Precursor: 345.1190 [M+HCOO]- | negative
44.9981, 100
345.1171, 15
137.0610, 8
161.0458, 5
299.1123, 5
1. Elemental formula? C14H20O7
2. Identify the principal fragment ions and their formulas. 161.0458 C6H9O5-; 137.0610 C8H9O2-; 44.9981 CHO2-
3. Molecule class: Organooxygen compounds / Carbohydrates and carbohydrate conjugates
4. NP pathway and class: Shikimates and Phenylpropanoids > Phenylethanoids (C6-C2)
5. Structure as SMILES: c1cc(CCO)ccc1OC1OC(CO)C(O)C(O)C1O
6. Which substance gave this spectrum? Icariside D2
7. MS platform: Orbitrap ID-X
8. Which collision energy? 15% (normalized)
